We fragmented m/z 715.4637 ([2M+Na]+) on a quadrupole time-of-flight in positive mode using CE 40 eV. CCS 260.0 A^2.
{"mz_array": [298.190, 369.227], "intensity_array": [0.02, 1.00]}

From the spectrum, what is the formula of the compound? C19H30N4O2
Predicted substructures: amide, aniline nitrogen, urea, benzene ring, piperidine
Identify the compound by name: 4-{[3-(diethylcarbamoyl)phenyl]amino}-N-ethylpiperidine-1-carboxamide
SMILES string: c1(NC2CCN(C(=O)NCC)CC2)cccc(C(=O)N(CC)CC)c1
